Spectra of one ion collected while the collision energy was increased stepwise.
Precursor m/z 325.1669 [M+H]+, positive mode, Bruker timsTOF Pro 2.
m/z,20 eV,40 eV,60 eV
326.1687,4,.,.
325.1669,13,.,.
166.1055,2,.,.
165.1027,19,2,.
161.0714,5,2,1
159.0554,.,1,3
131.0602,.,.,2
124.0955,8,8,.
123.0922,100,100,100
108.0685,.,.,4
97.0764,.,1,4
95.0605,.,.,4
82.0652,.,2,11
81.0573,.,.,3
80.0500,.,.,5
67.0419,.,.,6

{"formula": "C18H20N4O2", "smiles": "[nH]1nc(C)c(C(C)Cc2nc(-c3ccc4c(c3)CCO4)no2)c1C"}
